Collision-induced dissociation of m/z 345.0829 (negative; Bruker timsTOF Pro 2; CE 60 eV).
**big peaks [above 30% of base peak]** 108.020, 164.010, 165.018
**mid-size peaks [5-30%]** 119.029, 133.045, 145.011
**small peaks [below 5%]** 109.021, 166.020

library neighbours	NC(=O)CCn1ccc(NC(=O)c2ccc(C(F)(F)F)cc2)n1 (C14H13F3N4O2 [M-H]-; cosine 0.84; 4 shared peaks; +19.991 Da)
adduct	[M-H]-
neutral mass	346.0900
formula	C16H15FN4O2S
precursor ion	C16H14FN4O2S-
groups	amide; benzene ring; thiophene; pyrazole; aryl fluoride
smiles	Cc1c(C(=O)Nc2ccn(CCC(N)=O)n2)sc2cc(F)ccc12
